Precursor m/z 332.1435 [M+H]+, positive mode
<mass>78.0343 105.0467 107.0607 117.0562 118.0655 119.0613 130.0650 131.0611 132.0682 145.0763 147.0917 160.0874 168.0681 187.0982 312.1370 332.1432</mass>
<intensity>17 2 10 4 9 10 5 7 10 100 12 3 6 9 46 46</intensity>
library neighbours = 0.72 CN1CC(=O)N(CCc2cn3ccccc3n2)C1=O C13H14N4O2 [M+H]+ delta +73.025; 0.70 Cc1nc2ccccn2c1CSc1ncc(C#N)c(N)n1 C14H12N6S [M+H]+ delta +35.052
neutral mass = 331.1357
candidate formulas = C15H15F2N7 (+1.6 ppm), C16H26ClNO2S (-3.2 ppm), C10H24ClFN5O2P (+6.7 ppm), C11H26ClN3O4S (+9.0 ppm); 55 CHNOPSFCl formulas within 10 ppm
formula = C15H15F2N7
smiles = FC(F)c1nnc2ccc(NC3CCN(c4ccccn4)C3)nn12
instrument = Bruker timsTOF Pro 2
collision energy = 20/40/60 eV combined
ccs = 171.3
